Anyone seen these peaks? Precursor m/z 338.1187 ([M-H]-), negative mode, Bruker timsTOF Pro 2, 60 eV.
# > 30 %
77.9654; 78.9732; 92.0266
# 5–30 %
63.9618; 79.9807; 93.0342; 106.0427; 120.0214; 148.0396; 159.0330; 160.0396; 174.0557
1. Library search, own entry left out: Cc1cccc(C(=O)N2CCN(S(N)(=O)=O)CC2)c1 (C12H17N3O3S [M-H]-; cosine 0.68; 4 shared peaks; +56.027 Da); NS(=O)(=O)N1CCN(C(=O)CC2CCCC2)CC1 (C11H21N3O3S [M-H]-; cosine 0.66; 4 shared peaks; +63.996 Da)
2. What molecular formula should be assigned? C15H21N3O4S
3. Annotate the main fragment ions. 174.0557 C10H8NO2-, 159.0330 C9H5NO2-, 148.0396 C8H6NO2-, 93.0342 C6H5O-, 79.9807 H2NO2S-, 78.9732 HNO2S-, 77.9654 NO2S-, 63.9618 O2S-
4. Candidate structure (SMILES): NS(=O)(=O)N1CCN(C(=O)c2ccc(OCC3CC3)cc2)CC1
5. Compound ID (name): 4-[4-(cyclopropylmethoxy)benzoyl]piperazine-1-sulfonamide
